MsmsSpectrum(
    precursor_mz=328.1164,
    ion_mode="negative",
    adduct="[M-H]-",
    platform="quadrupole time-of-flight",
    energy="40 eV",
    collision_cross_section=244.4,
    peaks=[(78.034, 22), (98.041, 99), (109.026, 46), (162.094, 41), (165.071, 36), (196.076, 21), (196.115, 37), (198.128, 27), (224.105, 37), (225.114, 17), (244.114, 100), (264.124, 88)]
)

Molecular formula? C16H18F3NO3
The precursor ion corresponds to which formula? C16H17F3NO3-
Interpreted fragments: 244.114 C15H15FNO-, 198.128 C14H16N-, 109.026 C4H4F3-
Name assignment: 1-[4-(propan-2-yl)benzoyl]-3-(trifluoromethyl)pyrrolidine-3-carboxylic acid
What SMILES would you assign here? CC(C)c1ccc(C(=O)N2CCC(C(=O)O)(C(F)(F)F)C2)cc1
